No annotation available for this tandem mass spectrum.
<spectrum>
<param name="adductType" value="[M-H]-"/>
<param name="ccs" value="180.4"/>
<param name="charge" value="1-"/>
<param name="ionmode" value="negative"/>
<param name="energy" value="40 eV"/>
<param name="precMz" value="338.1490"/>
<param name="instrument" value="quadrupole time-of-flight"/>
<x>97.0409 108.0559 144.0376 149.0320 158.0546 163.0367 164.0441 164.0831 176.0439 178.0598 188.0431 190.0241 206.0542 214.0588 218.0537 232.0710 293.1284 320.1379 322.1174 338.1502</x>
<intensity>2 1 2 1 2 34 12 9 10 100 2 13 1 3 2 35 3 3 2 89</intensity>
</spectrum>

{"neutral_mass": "339.1558", "precursor_ion": "C17H19F3N3O-", "fragments": "320.1379 C17H17F3N3-, 232.0710 C9H9F3N3O-, 214.0588 C9H7F3N3-, 190.0241 C6H3F3N3O-, 178.0598 C6H7F3N3-, 176.0439 C6H5F3N3-, 164.0831 C8H10N3O-, 164.0441 C5H5F3N3-", "neutral_losses": "H2O (water) to 320.1379", "formula": "C17H20F3N3O", "rdbe": "8", "groups": "amide; benzene ring; pyrazole; trifluoromethyl", "smiles": "Cc1ccc(CC(C)C(=O)Nc2c(C)c(C(F)(F)F)nn2C)cc1"}
